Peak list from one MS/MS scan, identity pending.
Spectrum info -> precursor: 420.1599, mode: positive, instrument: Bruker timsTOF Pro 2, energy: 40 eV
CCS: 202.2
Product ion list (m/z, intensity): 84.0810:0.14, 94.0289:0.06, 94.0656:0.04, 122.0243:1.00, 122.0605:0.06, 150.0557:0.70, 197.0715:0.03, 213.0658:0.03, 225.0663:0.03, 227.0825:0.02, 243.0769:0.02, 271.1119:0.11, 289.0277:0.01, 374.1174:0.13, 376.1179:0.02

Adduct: [M+H]+
Formula: C20H25N3O5S
Smiles: CCOc1ncccc1C(=O)Nc1ccc(OC)c(S(=O)(=O)N2CCCCC2)c1
